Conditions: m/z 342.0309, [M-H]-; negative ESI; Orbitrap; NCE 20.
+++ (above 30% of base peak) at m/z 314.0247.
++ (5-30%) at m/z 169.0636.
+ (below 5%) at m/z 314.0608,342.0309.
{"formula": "C16H11Cl2N5", "smiles": "n1nc(-c2c[nH]c3ccc(C)cc23)n(-c2ccc(Cl)c(Cl)c2)n1"}
